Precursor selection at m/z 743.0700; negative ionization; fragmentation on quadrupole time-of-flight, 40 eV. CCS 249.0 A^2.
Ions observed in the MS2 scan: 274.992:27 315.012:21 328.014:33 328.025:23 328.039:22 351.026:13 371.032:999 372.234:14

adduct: [2M-H]-
formula: C15H11F3N2O4S
rdbe: 10
